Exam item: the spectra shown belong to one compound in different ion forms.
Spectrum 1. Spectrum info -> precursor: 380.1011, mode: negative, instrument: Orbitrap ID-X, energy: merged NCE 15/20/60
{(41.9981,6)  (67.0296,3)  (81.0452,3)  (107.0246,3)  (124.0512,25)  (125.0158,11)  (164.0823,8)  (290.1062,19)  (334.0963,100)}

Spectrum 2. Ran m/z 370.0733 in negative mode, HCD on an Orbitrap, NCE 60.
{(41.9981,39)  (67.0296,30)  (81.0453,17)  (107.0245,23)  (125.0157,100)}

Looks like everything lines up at 335.1029 from 380.1011 as [M+HCOO]-; 335.1039 from 370.0733 as [M+Cl]- neutral.
Q: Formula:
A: C16H18ClN3O3
Q: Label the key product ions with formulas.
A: from the [M+Cl]- precursor, 125.0157 C7H6Cl-; 107.0245 C5H3N2O-; 81.0453 C4H5N2-; 67.0296 C3H3N2-; 41.9981 CNO-
Q: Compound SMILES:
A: CC(C)(Cc1ccccc1Cl)NC(=O)Cn1ccc(C(=O)O)n1
